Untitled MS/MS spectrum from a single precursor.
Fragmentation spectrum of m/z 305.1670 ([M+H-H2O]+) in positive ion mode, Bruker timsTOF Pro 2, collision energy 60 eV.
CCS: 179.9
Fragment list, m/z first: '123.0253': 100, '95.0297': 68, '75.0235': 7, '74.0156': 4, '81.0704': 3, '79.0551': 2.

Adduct [M+H-H2O]+ -> M = 305.1670 + 17.0033 = 322.1703 Da
30 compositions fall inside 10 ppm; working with C17H23FN2O3 (+3.2 ppm; RDBE 7).
Here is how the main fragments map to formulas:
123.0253 C7H4FO+, loss of C10H18N2O
95.0297 C6H4F+, loss of C11H18N2O2
74.0156 C6H2+, loss of C11H20FN2O2
Hence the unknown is O=C(CNC(=O)c1ccc(F)cc1)NCC1(O)CCCCCC1, corresponding to C17H23FN2O3.
